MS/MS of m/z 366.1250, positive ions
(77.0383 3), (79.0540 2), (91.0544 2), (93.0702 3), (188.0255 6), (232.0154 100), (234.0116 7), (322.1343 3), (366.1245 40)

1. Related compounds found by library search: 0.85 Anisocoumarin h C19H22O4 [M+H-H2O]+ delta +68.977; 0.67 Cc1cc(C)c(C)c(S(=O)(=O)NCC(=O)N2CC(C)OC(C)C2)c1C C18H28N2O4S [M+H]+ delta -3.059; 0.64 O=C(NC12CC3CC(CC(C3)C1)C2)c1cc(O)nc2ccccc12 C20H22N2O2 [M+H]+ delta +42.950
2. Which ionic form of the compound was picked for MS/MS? [M+Na]+
3. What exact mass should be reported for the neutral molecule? 343.1354
4. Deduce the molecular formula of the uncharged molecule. C18H21N3O2S
5. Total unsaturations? 10
6. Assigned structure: Cn1cc(-c2nc(C(=O)OCC3=CCC4CC3C4(C)C)cs2)cn1
7. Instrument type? Bruker timsTOF Pro 2
8. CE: stepped 20/40/60 eV
9. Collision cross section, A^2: 200.6
